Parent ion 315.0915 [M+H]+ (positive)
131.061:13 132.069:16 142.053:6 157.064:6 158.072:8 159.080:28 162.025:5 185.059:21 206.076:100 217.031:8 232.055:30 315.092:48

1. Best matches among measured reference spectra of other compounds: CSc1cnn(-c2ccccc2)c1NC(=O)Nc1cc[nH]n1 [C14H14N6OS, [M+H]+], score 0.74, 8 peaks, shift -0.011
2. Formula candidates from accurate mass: C15H14N4O2S (+1.5 ppm), C12H21ClFO4P (-2.5 ppm), C12H12F2N4O4 (+5.0 ppm), C9H17Cl2FN6O (+5.5 ppm), C17H15ClN2O2 (+6.4 ppm); 63 CHNOPSFCl formulas within 10 ppm
3. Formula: C15H14N4O2S
4. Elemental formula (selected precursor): C15H15N4O2S+
5. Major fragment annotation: 232.055 C11H10N3OS+, 206.076 C10H12N3S+, 158.072 C9H8N3+, 142.053 C9H6N2+
6. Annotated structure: CSc1cnn(-c2ccccc2)c1NC(=O)Cc1ccon1
7. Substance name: N-[4-(methylsulfanyl)-1-phenyl-1H-pyrazol-5-yl]-2-(1,2-oxazol-3-yl)acetamide
8. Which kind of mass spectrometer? Bruker timsTOF Pro 2
9. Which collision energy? 20/40/60 eV combined
10. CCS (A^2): 169.0
